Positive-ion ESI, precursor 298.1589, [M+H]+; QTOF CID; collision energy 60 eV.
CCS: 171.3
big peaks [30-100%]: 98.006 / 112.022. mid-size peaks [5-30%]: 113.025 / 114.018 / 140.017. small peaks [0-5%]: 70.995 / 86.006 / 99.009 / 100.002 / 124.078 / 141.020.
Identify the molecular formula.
C14H23N3O2S
Putative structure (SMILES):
CCC(O)CN1CCN(C(=O)CCc2nccs2)CC1
